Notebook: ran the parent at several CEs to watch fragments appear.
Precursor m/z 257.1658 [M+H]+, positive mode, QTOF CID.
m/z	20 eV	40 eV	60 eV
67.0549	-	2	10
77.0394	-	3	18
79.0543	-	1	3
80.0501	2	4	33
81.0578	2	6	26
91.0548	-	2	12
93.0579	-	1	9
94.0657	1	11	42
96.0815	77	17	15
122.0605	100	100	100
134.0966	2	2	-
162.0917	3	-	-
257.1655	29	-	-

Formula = C16H20N2O
Smiles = c1(C)ccc(NC(=O)c2ccc(C)n2C)cc1CC
